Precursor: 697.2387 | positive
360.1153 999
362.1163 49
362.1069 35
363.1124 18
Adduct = [2M+Na]+
Formula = C19H19N3OS
Fragments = 360.1153 C19H19N3NaOS+
Instrument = Bruker timsTOF Pro 2
Collision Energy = 40 eV
Ccs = 264.6
